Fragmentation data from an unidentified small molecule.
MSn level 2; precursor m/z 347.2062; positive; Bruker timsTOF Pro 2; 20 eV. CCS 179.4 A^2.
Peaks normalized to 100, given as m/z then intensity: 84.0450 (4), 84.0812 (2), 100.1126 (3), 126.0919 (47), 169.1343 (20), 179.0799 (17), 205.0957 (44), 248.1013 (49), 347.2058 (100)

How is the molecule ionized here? [M+H]+. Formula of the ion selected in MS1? C16H26F3N4O+. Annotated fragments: 248.1013 C10H13F3N3O+, 205.0957 C9H12F3N2+, 179.0799 C7H10F3N2+, 169.1343 C9H17N2O+, 126.0919 C7H12NO+, 84.0450 C4H6NO+. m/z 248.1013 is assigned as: C10H13F3N3O+. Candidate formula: C16H25F3N4O. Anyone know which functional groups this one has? urea, pyrazole, trifluoromethyl. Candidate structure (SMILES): Cc1nn(CC(F)(F)F)c(C)c1C(C)NC(=O)N(C(C)C)C1CC1. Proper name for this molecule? 3-cyclopropyl-1-{1-[3,5-dimethyl-1-(2,2,2-trifluoroethyl)-1H-pyrazol-4-yl]ethyl}-3-(propan-2-yl)urea.
